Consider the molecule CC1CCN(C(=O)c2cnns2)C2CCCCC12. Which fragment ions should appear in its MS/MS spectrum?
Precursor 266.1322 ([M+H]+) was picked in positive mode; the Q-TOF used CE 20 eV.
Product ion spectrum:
81.0696 : 8 "C6H9+"
95.0859 : 4 "C7H11+"
112.0759 : 3
135.1169 : 4 "C10H15+"
137.1327 : 6 "C10H17+"
152.1440 : 13 "C10H18N+"
180.1385 : 100 "C11H18NO+"
204.1384 : 2
210.1325 : 5
238.1255 : 4
266.1321 : 17 "C13H20N3OS+"
Ion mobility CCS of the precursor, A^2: 160.6
